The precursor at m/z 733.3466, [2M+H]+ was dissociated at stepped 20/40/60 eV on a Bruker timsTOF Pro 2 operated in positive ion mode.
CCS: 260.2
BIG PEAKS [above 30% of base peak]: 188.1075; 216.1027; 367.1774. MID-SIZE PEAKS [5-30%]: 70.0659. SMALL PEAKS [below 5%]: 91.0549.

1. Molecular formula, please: C20H22N4O3
2. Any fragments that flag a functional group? 70.0659 = pyrrolinium (proline/pyrrolidine immonium)
3. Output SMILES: NC(=O)Nc1cccc(NC(=O)C2CCCN2C(=O)Cc2ccccc2)c1
